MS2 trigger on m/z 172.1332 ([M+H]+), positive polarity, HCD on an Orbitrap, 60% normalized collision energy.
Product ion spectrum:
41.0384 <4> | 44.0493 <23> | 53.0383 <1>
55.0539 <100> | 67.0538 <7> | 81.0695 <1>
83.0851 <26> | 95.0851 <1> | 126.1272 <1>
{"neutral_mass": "171.1259", "formula": "C9H17NO2", "rdbe": "2", "class": "Organic acids and derivatives / Carboxylic acids and derivatives", "smiles": "NC(CC1CCCCC1)C(=O)O"}
